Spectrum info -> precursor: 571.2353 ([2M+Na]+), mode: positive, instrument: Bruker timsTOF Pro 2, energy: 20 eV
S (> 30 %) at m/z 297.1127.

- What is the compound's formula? C14H15FN4O
- Determine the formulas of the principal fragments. 297.1127 C14H15FN4NaO+
